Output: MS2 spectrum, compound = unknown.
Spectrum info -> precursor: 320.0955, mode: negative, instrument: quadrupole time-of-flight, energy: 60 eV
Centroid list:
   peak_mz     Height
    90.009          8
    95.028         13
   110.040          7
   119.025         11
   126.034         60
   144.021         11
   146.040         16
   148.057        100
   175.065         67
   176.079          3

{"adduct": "[M-H]-", "formula": "C17H12FN5O", "smiles": "O=C(Nc1ccncc1C#N)c1nn(-c2ccc(F)cc2)cc1C"}
